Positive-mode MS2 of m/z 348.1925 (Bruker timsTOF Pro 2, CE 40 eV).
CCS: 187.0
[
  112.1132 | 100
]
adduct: [M+H]+
neutral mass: 347.1845
formula: C18H25N3O4
fragments: 112.1132 C7H14N+
smiles: CC(C(=O)O)C(=O)Nc1cccc(NC(=O)CN2CCCCCC2)c1
